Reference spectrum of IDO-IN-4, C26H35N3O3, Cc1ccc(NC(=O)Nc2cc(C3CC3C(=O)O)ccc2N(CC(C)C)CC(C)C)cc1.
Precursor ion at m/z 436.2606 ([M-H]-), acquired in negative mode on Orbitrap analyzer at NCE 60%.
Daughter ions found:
strong (>30%): 41.9981 [CNO-] 203.1546 [C13H19N2-] 227.1184 [C14H15N2O-]
medium (5-30%): 106.0658 [C7H8N-] 146.0846 147.0925 157.0768 159.0925 171.0562 [C10H7N2O-] 199.1235 [C13H15N2-] 201.1391 [C13H17N2-] 202.1470 [C13H18N2-]
